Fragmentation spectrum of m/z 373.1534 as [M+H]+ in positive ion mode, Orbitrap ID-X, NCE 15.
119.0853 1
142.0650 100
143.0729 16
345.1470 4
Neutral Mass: 372.1447
Formula: C19H16N8O
Class: Quinolines and derivatives
Smiles: n1cc(-c2cnc3nnn(Cc4ccc5ncccc5c4)c3n2)cn1CCO
